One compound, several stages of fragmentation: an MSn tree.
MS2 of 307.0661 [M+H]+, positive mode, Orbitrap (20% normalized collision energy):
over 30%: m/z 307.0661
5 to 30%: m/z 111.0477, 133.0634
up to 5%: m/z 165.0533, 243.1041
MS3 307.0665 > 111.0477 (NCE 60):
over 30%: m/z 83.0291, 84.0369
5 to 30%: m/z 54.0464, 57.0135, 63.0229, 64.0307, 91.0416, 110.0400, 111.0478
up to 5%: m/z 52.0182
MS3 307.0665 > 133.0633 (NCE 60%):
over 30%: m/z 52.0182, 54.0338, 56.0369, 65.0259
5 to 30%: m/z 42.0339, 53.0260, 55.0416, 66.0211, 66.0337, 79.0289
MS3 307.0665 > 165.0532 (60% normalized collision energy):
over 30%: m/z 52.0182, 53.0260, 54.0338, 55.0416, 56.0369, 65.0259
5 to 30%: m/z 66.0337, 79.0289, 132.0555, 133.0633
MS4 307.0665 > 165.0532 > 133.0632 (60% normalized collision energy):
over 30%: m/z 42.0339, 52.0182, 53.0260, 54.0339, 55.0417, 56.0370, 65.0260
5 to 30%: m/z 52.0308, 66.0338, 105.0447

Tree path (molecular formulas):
C13H12FN4O2S+ -(C6H5FNO2S)-> C7H7N3+
formula	C13H11FN4O2S
smiles	Cc1nnc2ccc(S(=O)(=O)Nc3ccc(F)cc3)cn12
